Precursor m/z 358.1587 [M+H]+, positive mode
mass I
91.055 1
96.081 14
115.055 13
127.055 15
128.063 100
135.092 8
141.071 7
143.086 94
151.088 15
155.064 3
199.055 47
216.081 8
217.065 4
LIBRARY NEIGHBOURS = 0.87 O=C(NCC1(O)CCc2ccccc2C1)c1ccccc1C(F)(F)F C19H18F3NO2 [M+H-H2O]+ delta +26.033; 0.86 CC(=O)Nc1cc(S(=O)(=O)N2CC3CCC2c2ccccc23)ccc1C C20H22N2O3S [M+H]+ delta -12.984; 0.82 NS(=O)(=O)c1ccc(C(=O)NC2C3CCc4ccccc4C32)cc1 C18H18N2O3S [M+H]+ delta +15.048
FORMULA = C19H23N3O2S
FRAGMENTS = 143.086 C11H11+; 141.071 C11H9+; 135.092 C8H11N2+; 128.063 C10H8+; 127.055 C10H7+; 115.055 C9H7+
SMILES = CC1CCCc2nc(S(=O)(=O)NCC3C4Cc5ccccc5C34)cn21
INSTRUMENT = Bruker timsTOF Pro 2
COLLISION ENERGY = 40 eV
CCS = 179.7
